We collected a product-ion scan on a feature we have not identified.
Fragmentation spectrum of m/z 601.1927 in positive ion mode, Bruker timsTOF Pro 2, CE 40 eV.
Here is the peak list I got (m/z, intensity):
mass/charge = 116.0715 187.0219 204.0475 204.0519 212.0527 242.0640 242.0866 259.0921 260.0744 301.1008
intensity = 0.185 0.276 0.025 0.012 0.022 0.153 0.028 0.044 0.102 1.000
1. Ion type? [2M+H]+
2. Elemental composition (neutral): C16H16N2O2S
3. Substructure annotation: amide; benzene ring; thiophene
4. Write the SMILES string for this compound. CC(=O)N1CC(NC(=O)c2cscc2-c2ccccc2)C1
